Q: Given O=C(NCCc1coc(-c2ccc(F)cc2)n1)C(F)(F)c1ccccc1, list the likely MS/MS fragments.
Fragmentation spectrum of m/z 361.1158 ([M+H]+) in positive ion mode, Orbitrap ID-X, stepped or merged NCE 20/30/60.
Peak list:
over 30%: m/z 217.0773 [C12H10FN2O+],190.0663 [C11H9FNO+],122.0399 [C7H5FN+]
5 to 30%: m/z 341.1093 [C19H15F2N2O2+],321.1033 [C19H14FN2O2+],293.1088 [C18H14FN2O+],172.0758 [C11H10NO+],162.0713 [C10H9FN+],135.0604,123.0240,121.0447 [C8H6F+],115.0541,69.0333
up to 5%: m/z 361.1151 [C19H16F3N2O2+],292.0772,192.0820 [C11H11FNO+],148.0557 [C9H7FN+],133.0447,129.0697,127.0352 [C7H5F2+]
